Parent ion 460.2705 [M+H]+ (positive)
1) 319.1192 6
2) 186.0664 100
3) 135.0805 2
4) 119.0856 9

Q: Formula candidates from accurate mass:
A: C27H33N5O2 (-0.4 ppm), C19H37N7O4S (+1.0 ppm), C22H36F3N5S (-2.5 ppm), C24H34FN5O3 (-2.9 ppm), C19H37F4N5OS (-4.9 ppm); 48 CHNOPSFCl formulas within 5 ppm
Q: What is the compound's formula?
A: C27H33N5O2
Q: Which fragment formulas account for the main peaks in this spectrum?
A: 319.1192 C18H15N4O2+; 186.0664 C10H8N3O+
Q: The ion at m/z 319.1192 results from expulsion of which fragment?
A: C9H19N
Q: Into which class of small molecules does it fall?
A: Organoheterocyclic compounds > Azoles > Pyrazoles
Q: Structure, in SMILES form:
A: Nc1c(C(=O)NCc2ccc(C(=O)NCCCC3CCCCC3)cc2)cnn1-c1ccccc1
Q: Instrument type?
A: Orbitrap ID-X
Q: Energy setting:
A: NCE 30%
